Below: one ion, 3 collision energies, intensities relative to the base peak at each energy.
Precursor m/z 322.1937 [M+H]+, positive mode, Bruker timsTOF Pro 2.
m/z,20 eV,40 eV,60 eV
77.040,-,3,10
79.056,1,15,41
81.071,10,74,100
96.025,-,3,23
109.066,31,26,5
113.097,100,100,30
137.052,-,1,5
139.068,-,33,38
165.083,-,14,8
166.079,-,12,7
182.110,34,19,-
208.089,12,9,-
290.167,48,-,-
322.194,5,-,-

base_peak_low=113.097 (C7H13O+); base_peak_high=81.071 (C6H9+)
Give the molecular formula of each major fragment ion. 290.167 C16H21FN3O+, 208.089 C10H11FN3O+, 182.110 C9H13FN3+, 166.079 C8H9FN3+, 165.083 C9H10FN2+, 139.068 C7H8FN2+, 113.097 C7H13O+, 96.025 C5H3FN+. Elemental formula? C17H24FN3O2. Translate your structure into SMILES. COC1(C(=O)N2CCN(c3cccc(F)n3)CC2)CCCCC1.
